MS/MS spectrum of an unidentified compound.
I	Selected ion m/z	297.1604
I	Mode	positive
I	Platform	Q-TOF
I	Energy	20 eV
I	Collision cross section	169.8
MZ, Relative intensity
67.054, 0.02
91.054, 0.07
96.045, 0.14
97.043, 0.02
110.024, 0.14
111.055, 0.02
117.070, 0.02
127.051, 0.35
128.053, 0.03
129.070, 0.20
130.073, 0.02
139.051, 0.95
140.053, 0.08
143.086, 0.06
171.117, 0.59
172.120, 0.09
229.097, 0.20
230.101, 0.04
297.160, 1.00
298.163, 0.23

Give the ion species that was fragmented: [M+H]+
What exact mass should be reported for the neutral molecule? 296.1525
What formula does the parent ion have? C18H21N2O2+
Main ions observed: 171.117 C13H15+; 139.051 C6H7N2O2+; 127.051 C5H7N2O2+
Which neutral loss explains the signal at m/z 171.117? C5H6N2O2
Write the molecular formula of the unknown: C18H20N2O2
Q: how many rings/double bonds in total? 10
Structural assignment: Cc1cc(C(=O)N2CC(c3ccccc3)C3CCCC32)no1
